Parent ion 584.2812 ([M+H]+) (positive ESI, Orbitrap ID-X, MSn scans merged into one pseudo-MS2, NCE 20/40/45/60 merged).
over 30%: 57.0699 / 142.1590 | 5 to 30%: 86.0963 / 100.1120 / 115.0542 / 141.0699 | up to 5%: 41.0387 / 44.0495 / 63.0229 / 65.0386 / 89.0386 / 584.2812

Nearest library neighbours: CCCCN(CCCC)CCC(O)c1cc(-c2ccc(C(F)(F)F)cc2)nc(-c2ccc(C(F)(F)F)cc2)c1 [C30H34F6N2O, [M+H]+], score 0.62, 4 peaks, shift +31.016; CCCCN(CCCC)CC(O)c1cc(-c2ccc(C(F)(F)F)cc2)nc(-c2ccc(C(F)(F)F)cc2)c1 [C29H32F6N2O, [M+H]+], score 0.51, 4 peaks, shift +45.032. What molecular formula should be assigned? C33H43Cl2N3O2. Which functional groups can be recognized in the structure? amide, tertiary amine, benzene ring, piperazine, aryl chloride. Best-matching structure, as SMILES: CC(C)CN(CC(=O)N1CCN(CC(OCc2ccc3ccccc3c2)c2ccc(Cl)cc2Cl)CC1)CC(C)C.
